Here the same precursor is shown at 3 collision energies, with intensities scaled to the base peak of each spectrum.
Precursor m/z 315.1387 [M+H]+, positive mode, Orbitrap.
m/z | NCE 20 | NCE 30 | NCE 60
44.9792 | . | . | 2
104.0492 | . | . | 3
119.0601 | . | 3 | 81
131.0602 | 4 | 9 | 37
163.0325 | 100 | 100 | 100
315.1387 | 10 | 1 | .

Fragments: 163.0325 C8H7N2S+, 131.0602 C8H7N2+, 119.0601 C7H7N2+
Formula: C15H18N6S
Smiles: c1ccc2[nH]c(CSc3nnnn3C3CCCCC3)nc2c1
